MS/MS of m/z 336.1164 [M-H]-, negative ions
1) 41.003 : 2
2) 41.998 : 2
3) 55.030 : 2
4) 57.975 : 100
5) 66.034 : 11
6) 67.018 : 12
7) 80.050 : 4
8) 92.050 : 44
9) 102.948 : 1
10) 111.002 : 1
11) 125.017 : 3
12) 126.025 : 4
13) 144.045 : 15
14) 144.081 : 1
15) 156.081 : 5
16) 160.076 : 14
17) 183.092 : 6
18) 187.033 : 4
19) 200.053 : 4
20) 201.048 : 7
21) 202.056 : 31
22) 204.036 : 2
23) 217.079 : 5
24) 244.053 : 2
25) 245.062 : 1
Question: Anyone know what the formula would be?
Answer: C19H19N3OS
Question: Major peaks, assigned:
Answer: 202.056 C11H10N2S-; 92.050 C6H6N-; 57.975 CNS-
Question: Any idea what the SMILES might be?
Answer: C(=O)(Nc1ccccc1)C1=C(C)N(C)C(=S)NC1c1ccccc1
Question: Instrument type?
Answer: Orbitrap ID-X
Question: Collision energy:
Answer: 60% (normalized)
